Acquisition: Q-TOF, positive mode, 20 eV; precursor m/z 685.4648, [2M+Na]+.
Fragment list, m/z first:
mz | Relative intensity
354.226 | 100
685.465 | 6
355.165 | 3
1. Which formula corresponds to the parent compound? C18H29N5O
